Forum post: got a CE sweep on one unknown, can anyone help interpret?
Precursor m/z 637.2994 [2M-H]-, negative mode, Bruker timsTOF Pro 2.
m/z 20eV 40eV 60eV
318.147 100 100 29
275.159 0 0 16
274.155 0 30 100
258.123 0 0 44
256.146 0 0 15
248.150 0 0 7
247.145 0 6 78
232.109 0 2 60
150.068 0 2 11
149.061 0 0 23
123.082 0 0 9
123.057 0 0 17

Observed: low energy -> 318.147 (C16H20N3O4-) base peak; high energy -> 274.155 (C15H20N3O2-) base peak.
Q: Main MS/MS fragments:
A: 318.147 C16H20N3O4-; 274.155 C15H20N3O2-; 258.123 C14H16N3O2-; 256.146 C15H18N3O-; 232.109 C12H14N3O2-; 149.061 C9H9O2-; 123.057 C6H7N2O-
Q: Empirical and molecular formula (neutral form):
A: C16H21N3O4
Q: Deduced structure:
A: CCc1cc(C(=O)Nc2cnn(C(C)(C)C(=O)O)c2)oc1CC
